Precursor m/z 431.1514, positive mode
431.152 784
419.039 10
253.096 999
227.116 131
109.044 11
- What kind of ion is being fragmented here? [M+Na]+
- Candidate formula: C22H24N4O2S
- Canonical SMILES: CCc1ccc2nc(NC(=O)NCC3CC(=O)N(Cc4ccccc4)C3)sc2c1
- Which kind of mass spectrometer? Bruker timsTOF Pro 2
- CE: stepped 20/40/60 eV
- Collision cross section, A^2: 200.6
